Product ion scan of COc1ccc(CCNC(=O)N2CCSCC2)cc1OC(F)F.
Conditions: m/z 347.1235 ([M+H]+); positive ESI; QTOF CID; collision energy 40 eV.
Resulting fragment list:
(104.053 999) <C4H10NS+>;(76.022 261) <C2H6NS+>;(134.044 161);(106.012 112);(130.033 93) <C5H8NOS+>;(102.037 69) <C4H8NS+>;(307.112 55) <C15H19N2O3S+>;(201.073 42);(151.076 29) <C9H11O2+>;(87.027 25) <C4H7S+>;(236.075 21) <C12H14NO2S+>
